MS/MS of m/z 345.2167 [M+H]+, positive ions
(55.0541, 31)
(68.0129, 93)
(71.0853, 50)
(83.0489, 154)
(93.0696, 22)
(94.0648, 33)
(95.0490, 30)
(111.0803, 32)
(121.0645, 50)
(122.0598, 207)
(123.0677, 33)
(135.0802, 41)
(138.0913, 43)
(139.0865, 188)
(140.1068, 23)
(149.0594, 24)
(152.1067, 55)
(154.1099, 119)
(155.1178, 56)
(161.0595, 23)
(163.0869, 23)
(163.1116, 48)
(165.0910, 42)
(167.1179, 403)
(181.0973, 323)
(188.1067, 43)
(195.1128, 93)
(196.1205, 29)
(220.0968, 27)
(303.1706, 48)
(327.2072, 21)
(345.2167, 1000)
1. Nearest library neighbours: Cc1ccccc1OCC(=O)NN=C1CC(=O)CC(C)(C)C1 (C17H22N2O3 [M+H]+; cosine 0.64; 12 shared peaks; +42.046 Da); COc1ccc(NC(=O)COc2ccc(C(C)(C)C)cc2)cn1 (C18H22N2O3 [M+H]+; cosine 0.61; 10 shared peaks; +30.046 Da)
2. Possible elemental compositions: C15H29ClN6O (+0.8 ppm), C18H30F2N2S (-1.0 ppm), C14H29N6O2P (+1.3 ppm), C20H28N2O3 (-1.7 ppm); 15 CHNOPSFCl formulas within 5 ppm
3. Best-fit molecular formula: C20H28N2O3
4. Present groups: amide; ketone; benzene ring
5. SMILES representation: Cc1ccc(C(C)C)c(OCC(=O)NN=C2CC(=O)CC(C)(C)C2)c1
6. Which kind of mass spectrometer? Orbitrap ID-X
7. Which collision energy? NCE 20/45/60 merged
